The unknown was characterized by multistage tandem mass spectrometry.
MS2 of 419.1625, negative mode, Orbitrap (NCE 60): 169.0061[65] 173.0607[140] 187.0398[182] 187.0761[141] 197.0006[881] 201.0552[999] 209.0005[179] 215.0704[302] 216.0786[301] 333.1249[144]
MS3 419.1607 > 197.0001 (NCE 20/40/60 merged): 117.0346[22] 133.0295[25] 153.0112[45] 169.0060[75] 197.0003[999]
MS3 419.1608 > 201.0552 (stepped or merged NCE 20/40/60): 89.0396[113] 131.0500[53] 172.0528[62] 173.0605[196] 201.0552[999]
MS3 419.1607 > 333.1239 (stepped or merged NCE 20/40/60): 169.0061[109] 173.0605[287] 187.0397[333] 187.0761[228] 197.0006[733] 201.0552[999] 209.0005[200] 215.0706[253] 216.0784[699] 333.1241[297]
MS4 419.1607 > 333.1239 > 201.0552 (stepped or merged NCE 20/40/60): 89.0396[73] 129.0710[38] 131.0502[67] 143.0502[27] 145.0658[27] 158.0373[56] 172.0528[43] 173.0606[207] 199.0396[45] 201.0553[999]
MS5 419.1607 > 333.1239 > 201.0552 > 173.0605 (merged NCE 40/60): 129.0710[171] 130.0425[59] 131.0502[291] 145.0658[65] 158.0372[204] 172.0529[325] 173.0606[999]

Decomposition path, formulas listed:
C23H28ClO5- -(C14H22O2)-> C9H6ClO3-
C23H28ClO5- -(C11H19ClO2)-> C12H9O3-
C23H28ClO5- -(C4H6O2)-> C19H22ClO3- -(C7H13Cl)-> C12H9O3- -(CO)-> C11H9O2-
Precursor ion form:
[M-H]-
Which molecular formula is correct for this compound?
C23H29ClO5
Structural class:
Prenol lipids / Terpene glycosides
Candidate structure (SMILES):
CC(=CCc1c(O)c(Cl)c(C)c(C=O)c1O)CCC=C(C)C1CC(=O)C(C)(C)O1
Substance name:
Ascofuranone
Reported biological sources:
Septoria viciae, Ascochyta viciae and 1 more
